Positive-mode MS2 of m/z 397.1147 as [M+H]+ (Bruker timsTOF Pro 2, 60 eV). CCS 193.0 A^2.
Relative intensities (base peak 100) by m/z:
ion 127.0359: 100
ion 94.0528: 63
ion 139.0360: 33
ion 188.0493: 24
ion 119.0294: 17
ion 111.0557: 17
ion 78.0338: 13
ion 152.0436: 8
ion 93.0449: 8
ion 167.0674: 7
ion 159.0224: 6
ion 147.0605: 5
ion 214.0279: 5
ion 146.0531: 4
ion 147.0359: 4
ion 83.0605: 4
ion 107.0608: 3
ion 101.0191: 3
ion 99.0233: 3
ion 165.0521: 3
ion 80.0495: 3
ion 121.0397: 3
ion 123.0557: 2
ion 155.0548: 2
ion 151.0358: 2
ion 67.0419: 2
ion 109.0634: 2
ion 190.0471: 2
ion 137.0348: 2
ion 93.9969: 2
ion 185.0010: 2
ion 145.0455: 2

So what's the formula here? C17H18F2N4O3S
Give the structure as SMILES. CNS(=O)(=O)c1ccc(NC(=O)NCC2(c3ccc(F)cc3F)CC2)nc1
